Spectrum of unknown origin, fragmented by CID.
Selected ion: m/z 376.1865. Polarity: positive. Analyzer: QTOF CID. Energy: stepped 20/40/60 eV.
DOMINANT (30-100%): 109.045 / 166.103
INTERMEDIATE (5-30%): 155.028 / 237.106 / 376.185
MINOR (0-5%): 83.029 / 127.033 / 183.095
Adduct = [M+H]+
Neutral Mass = 375.1781
Precursor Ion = C20H27FN3OS+
Diagnostic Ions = 109.045 = fluorobenzyl
Formula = C20H26FN3OS
Rdbe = 9
Smiles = s1ccnc1N(C(=O)C(C)N(C)Cc1cccc(F)c1)C1CCCCC1
